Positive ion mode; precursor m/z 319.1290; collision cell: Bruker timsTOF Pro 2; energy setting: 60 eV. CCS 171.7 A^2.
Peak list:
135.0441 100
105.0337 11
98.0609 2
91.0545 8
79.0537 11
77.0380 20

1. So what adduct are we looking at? [M+H]+
2. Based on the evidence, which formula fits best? C16H18N2O5
3. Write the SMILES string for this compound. CCN(C(=O)CCc1ccc2c(c1)OCO2)C1CC(=O)NC1=O
